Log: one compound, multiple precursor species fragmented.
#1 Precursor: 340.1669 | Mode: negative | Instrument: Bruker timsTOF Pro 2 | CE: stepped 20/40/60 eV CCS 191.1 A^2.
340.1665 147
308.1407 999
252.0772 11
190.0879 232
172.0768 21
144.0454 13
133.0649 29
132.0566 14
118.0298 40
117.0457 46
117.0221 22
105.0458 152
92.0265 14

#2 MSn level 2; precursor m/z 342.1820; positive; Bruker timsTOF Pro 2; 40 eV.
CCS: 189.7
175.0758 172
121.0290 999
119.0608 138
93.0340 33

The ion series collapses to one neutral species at 341.1742 from 340.1669 as [M-H]-, 341.1747 from 342.1820 as [M+H]+.
{"formula": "C19H23N3O3", "fragments": "from the [M+H]+ precursor, 175.0758 C11H11O2+; 121.0290 C7H5O2+; 119.0608 C7H7N2+; 93.0340 C6H5O+", "smiles": "c1(C2CC(OC)CN2C(=O)c2ccc(OC3CCC3)cc2)ncc[nH]1"}
